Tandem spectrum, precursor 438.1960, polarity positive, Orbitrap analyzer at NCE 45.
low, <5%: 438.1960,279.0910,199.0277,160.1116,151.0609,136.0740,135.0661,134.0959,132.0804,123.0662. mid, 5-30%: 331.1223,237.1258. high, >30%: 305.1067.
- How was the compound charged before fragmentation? [M+H]+
- What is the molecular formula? C23H27N5O2S
- Proposed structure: Cc1cccc(N2CCN(c3ncc(S(=O)(=O)c4ccc(C)c(C)c4)c(N)n3)CC2)c1
